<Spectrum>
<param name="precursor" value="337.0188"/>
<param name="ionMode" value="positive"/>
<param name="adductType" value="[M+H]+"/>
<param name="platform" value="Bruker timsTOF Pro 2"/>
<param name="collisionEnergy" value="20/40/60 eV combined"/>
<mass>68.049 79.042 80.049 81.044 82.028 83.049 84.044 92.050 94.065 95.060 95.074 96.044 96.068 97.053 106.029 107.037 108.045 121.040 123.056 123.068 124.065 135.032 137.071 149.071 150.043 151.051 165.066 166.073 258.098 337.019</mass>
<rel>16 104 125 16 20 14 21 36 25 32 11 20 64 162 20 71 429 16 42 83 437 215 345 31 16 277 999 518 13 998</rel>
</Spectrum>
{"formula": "C14H13BrN2O3", "smiles": "Cn1cc(NC(=O)COc2ccc(Br)cc2)ccc1=O"}
